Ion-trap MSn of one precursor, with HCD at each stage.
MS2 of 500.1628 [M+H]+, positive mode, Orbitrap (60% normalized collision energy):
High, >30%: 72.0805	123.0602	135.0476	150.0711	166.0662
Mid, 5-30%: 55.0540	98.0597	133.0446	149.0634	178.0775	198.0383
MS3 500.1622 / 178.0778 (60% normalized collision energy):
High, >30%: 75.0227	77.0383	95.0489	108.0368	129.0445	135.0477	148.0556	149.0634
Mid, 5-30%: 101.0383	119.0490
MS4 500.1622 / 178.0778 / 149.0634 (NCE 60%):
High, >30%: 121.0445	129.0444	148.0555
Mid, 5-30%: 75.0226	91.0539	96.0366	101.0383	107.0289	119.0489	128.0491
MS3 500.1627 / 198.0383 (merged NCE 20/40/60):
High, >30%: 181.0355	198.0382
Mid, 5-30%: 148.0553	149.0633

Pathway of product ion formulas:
C23H26F4N3O3S+, minus C14H17F3N2O2 gives C9H9FNOS+
Empirical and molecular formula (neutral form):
C23H25F4N3O3S
Compound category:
Organic acids and derivatives > Carboxylic acids and derivatives > Amino acids, peptides, and analogues
Suggested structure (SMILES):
O=C(C(Cc1cccc(C(F)(F)F)c1)NS(=O)(=O)c1cc(F)c2c(c1)CCNC2)N1CCCC1
Structure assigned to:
PFI-2
